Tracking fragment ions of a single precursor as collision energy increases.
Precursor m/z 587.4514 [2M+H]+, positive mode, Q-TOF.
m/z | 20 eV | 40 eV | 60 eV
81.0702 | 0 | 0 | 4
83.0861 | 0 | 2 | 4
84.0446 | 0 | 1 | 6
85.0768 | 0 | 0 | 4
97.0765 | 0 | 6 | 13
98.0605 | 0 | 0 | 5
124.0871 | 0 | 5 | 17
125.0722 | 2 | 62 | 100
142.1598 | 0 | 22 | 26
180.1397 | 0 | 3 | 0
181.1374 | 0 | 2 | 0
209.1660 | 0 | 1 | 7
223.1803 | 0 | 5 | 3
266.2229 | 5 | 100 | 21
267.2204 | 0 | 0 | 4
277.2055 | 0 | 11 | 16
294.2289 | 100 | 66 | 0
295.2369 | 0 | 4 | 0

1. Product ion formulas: 294.2289 C15H28N5O+; 142.1598 C9H20N+
2. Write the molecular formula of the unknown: C15H27N5O
3. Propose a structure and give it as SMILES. NCCCn1cc(C(=O)NCCCC2CCCCC2)nn1
